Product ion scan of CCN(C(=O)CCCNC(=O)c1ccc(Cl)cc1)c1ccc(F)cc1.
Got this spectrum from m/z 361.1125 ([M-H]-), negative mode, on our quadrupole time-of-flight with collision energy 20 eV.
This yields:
mz,intensity,formula
110.0414,2,C6H5FN-
138.0723,93,C8H9FN-
178.0420,5,C10H9ClN-
194.0357,10,
194.0396,2,
222.0326,100,C11H9ClNO2-
